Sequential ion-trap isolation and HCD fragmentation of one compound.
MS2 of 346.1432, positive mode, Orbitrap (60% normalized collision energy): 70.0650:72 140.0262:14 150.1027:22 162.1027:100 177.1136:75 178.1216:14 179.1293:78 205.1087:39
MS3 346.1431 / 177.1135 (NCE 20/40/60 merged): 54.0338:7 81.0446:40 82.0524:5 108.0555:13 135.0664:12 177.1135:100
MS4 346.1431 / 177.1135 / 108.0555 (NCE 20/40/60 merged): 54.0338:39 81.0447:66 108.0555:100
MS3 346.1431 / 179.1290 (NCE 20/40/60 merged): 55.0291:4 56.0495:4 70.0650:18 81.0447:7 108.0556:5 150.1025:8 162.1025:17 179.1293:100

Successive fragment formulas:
C17H21ClN5O+, minus C8H8ClNO gives C9H13N4+, minus C4H7N gives C5H6N3+
C17H21ClN5O+, minus C8H6ClNO gives C9H15N4+
adduct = [M+H]+
formula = C17H20ClN5O
smiles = Cc1ccc(NC(=O)NCc2ccnc(N3CCCC3)n2)c(Cl)c1
